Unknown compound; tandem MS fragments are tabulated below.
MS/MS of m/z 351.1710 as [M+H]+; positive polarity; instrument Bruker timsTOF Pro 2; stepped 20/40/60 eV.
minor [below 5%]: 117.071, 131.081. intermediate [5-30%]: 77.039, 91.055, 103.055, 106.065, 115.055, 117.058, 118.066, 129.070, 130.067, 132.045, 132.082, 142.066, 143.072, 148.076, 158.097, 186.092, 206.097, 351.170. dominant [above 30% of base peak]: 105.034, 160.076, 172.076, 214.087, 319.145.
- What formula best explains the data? C21H22N2O3
- What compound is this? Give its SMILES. COCc1ccccc1NC(=O)CCCc1ncc(-c2ccccc2)o1
- What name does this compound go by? N-[2-(methoxymethyl)phenyl]-4-(5-phenyl-1,3-oxazol-2-yl)butanamide
